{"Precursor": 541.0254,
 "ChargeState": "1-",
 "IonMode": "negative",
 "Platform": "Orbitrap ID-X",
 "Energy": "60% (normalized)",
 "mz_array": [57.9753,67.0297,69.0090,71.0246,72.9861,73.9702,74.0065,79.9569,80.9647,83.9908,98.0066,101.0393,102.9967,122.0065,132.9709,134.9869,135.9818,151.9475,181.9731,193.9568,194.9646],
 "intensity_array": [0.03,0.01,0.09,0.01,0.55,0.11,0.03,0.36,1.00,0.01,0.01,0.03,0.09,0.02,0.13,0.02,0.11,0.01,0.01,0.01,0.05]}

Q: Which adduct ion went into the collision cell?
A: [M-H]-
Q: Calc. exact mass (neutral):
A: 542.0348
Q: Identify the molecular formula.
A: C18H18N6O8S3
Q: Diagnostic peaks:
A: 79.9569 = SO3 radical anion
Q: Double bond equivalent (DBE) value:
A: 13
Q: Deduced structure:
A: O=C(O)C1=C(CSc2nnnn2CS(=O)(=O)O)CSC2C(NC(=O)C(O)c3ccccc3)C(=O)N12
Q: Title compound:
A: Cefonicid
